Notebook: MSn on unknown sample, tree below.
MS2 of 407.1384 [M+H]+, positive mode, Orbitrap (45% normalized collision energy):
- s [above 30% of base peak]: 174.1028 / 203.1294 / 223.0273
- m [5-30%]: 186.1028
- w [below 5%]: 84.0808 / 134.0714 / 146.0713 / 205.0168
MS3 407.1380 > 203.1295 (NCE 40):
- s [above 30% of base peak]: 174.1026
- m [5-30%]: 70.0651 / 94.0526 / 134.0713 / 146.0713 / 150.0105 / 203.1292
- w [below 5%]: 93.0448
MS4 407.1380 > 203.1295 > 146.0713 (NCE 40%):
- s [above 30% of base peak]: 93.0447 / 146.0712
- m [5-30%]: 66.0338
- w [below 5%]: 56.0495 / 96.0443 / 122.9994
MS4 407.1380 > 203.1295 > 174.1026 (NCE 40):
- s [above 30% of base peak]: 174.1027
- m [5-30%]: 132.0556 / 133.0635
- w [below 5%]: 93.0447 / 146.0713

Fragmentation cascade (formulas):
C21H20ClN6O+ -(C10H5ClN2O)-> C11H15N4+ -(C3H7N)-> C8H8N3+
C21H20ClN6O+ -(C10H5ClN2O)-> C11H15N4+ -(CH3N)-> C10H12N3+
FORMULA: C21H19ClN6O
SMILES: O=C(c1cc(-c2ccc(Cl)cc2)n[nH]1)N1CCCC(c2nnc3ccccn23)C1
